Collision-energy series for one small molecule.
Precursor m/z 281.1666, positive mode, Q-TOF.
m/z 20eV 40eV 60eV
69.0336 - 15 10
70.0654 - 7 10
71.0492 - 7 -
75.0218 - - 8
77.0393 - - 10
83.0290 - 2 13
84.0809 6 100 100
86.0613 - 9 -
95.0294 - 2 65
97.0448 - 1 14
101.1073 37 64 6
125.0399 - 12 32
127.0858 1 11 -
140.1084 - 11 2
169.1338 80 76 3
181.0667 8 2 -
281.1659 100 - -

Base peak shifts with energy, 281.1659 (C15H22FN2O2+) first, then 84.0809 (C5H10N+) at the top of the ramp.
Question: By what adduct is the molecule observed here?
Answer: [M+H]+
Question: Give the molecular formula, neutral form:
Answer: C15H21FN2O2
Question: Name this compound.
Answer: 1-[3-(aminomethyl)pyrrolidin-1-yl]-4-(2-fluorophenoxy)butan-1-one
Question: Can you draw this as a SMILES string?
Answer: NCC1CCN(C(=O)CCCOc2ccccc2F)C1
